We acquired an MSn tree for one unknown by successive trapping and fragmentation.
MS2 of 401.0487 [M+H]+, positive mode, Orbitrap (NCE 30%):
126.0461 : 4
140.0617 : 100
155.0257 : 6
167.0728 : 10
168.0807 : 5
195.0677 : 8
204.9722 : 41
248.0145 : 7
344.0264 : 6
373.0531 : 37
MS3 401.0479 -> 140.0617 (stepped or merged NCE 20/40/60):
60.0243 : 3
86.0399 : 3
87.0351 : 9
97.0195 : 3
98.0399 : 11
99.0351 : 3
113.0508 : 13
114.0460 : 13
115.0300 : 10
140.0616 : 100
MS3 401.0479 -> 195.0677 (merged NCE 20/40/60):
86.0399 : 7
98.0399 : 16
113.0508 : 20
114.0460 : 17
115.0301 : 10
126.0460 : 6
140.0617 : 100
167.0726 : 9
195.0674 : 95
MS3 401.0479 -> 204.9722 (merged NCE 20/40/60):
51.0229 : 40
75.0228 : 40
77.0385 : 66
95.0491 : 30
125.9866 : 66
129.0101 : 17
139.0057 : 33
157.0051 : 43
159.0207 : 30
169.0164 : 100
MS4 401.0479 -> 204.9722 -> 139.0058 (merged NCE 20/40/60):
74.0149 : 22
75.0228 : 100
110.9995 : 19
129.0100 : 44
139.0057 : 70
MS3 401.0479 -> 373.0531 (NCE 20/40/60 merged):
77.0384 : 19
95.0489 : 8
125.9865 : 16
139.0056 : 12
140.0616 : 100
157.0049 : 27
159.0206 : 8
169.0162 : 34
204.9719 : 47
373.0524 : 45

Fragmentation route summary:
C15H15ClFN4O4S+ -(C9H8ClNO4S)-> C6H7FN3+
C15H15ClFN4O4S+ -(C7H7ClO3S)-> C8H8FN4O+
C15H15ClFN4O4S+ -(C8H9FN4O)-> C7H6ClO3S+
C15H15ClFN4O4S+ -(CO)-> C14H15ClFN4O3S+
Formula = C15H14ClFN4O4S
Smiles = COc1ccc(S(=O)(=O)N2CCN(c3ncc(F)cn3)C(=O)C2)cc1Cl
